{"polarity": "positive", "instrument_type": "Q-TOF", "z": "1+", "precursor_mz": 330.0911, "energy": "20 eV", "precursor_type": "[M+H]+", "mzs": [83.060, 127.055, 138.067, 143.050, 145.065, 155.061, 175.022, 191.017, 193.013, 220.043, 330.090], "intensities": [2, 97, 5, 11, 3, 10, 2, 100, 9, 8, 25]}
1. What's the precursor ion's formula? C16H16N3O3S+
2. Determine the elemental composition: C16H15N3O3S
3. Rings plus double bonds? 11
4. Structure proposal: O=S(=O)(NCc1nc(C2CC2)no1)c1cccc2ccccc12
